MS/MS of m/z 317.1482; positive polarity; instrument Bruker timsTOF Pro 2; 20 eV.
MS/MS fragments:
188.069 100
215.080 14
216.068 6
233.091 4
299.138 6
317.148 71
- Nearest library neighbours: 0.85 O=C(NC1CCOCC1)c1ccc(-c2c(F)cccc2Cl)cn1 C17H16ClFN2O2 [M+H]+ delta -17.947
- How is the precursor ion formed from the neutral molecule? [M+H]+
- What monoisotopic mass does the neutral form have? 316.1399
- Possible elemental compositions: C12H20F4N2O3 (-0.3 ppm), C11H21N6O3P (-1.1 ppm), C11H25ClN2O6 (+2.6 ppm), C15H19F3N2O2 (+3.4 ppm), C13H24N4OS2 (+5.6 ppm); 43 CHNOPSFCl formulas within 10 ppm
- What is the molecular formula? C15H19F3N2O2
- What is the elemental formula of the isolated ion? C15H20F3N2O2+
- Please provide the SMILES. CC(C)(C(=O)NC1CC(CO)C1)c1cccc(C(F)(F)F)n1
